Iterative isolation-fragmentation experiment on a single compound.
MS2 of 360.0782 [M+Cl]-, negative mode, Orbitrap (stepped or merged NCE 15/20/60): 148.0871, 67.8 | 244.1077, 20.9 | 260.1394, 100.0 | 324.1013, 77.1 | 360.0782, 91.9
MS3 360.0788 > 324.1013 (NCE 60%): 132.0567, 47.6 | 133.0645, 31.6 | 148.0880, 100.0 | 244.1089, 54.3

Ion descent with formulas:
C14H19ClN3O4S- -(ClH)-> C14H18N3O4S-
Neutral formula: C14H19N3O4S. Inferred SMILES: CN1c2ccc(NC(=O)C3CCOCC3)cc2N(C)S1(=O)=O.
